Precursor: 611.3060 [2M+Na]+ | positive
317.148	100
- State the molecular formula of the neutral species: C15H22N2O4
- What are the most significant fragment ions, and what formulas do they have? 317.148 C15H22N2NaO4+
- MS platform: Bruker timsTOF Pro 2
- Energy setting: 20 eV
- CCS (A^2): 238.6
